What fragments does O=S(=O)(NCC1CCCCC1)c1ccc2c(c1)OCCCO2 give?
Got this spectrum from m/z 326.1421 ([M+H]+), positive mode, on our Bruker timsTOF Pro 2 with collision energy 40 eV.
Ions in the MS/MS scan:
77.0392   7.1 = C6H5+
91.0550   9.0 = C7H7+
93.0340   5.1 = C6H5O+
93.0706   6.0 = C7H9+
103.0555   2.5 = C8H7+
107.0134   65.5 = C6H3O2+
121.0292   8.9 = C7H5O2+
149.0606   100.0 = C9H9O2+
165.0555   11.5
167.0712   2.9
177.0667   16.1
213.0227   9.7 = C9H9O4S+
